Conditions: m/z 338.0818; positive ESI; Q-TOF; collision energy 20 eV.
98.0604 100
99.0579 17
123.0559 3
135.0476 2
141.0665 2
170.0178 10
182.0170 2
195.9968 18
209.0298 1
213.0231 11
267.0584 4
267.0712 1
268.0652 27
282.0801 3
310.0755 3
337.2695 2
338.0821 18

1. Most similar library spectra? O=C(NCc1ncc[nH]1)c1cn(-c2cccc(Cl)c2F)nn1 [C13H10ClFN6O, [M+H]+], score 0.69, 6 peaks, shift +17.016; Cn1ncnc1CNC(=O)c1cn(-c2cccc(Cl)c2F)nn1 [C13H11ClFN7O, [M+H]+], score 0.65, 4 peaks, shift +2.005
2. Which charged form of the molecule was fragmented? [M+H]+
3. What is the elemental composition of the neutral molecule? C14H13ClFN5O2
4. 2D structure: CN1CC(NC(=O)c2cn(-c3cccc(Cl)c3F)nn2)CC1=O
